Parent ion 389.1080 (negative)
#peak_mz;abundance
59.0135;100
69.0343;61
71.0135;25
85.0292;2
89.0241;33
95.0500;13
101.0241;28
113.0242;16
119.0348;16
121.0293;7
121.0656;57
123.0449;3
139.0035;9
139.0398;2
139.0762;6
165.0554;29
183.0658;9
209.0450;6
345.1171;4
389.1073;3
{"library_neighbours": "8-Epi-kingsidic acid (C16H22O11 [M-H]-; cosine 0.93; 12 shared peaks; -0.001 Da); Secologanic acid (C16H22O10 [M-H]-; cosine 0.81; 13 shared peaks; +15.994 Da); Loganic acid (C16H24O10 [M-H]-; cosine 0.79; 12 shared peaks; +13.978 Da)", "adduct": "[M-H]-", "formula": "C16H22O11", "fragments": "165.0554 C9H9O3-, 121.0656 C8H9O-, 89.0241 C3H5O3-, 69.0343 C4H5O-, 59.0135 C2H3O2-", "diagnostic_ions": "113.0242 = hexuronic-acid or hexose ring fragment, 59.0135 = acetate or sugar cross-ring ion", "class": "Prenol lipids / Terpene glycosides", "name": "Secologanoside", "smiles": "C=CC1C(OC2OC(CO)C(O)C(O)C2O)OC=C(C(=O)O)C1CC(=O)O", "reported_from": "Sinoadina racemosa, Poraqueiba guianensis, Olea europaea, among others", "instrument": "Orbitrap ID-X", "collision_energy": "30% (normalized)"}
